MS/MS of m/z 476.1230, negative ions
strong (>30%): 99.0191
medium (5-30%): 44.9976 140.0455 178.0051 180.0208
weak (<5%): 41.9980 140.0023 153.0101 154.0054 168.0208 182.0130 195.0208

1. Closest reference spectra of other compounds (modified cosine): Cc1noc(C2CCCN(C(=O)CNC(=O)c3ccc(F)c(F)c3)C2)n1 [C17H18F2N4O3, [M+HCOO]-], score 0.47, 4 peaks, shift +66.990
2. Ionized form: [M+HCOO]-
3. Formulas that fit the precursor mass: C21H22ClN3O5 (0.0 ppm), C12H24ClFN7O5P (-0.3 ppm), C11H20ClF2N9O5 (+0.9 ppm), C13H22N9O4PS (-1.2 ppm); 110 CHNOPSFCl formulas within 5 ppm
4. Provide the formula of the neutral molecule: C21H22ClN3O5
5. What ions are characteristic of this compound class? 41.9980 = cyanate
6. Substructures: amide; lactam; carbamate; benzene ring; aryl chloride
7. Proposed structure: O=C(NCC(=O)NCCN1Cc2cc(Cl)ccc2OCC1=O)OCc1ccccc1
8. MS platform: Orbitrap ID-X
9. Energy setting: NCE 60
